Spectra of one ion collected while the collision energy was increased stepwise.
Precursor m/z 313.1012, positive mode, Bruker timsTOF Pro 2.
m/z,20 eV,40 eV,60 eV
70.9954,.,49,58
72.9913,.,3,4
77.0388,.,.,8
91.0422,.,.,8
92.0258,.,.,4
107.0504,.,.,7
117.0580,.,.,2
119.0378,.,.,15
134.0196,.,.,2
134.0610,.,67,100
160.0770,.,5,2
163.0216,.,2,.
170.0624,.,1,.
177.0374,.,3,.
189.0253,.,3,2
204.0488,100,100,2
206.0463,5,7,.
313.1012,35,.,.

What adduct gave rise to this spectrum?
[M+H]+
Which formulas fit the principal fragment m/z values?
204.0488 C11H10NOS+
Suggest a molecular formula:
C17H16N2O2S
Any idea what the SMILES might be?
c1ccc(OC)cc1-c1nc(COc2ccc(C)cn2)cs1
